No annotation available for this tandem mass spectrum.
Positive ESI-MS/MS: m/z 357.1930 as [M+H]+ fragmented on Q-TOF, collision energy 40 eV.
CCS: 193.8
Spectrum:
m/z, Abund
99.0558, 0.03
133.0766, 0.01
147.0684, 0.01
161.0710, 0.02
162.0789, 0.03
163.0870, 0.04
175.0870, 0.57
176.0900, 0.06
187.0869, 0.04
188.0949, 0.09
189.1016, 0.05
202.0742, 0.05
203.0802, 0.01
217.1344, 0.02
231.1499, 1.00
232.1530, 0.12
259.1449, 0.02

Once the [M+H]+ adduct is accounted for, M = 357.1930 - 1.0073 = 356.1857 Da.
Mass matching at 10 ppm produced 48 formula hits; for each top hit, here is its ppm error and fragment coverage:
C19H24N4O3 +2.5 ppm, 94%
C13H25N8O2P +5.4 ppm, 92%
C12H21FN10O2 +6.8 ppm, 92%
Going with C19H24N4O3 here - most fragments fit it, +2.5 ppm off, RDBE 10.
Peak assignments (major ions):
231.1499 C14H19N2O+, loss of C5H6N2O2
202.0742 C11H10N2O2+, loss of C8H15N2O
189.1016 C11H13N2O+, loss of C8H12N2O2
188.0949 C11H12N2O+, loss of C8H13N2O2
187.0869 C11H11N2O+, loss of C8H14N2O2
175.0870 C10H11N2O+, loss of C9H14N2O2
163.0870 C9H11N2O+, loss of C10H14N2O2
162.0789 C9H10N2O+, loss of C10H15N2O2
99.0558 C4H7N2O+, loss of C15H18N2O2
Fragment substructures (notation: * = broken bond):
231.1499 *C(CCCC)Nc1ccc2c(c1)NC(=O)CC2
202.0742 *C(=O)C(*)Nc1ccc2c(c1)NC(=O)CC2
189.1016 *CC(*)Nc1ccc2c(c1)NC(=O)CC2
188.0949 *CC(*)Nc1ccc2c(c1)NC(=O)CC2
Conclusion: N-(5-methyl-1,2-oxazol-3-yl)-2-[(2-oxo-1,2,3,4-tetrahydroquinolin-7-yl)amino]hexanamide, C19H24N4O3, CCCCC(Nc1ccc2c(c1)NC(=O)CC2)C(=O)Nc1cc(C)on1.
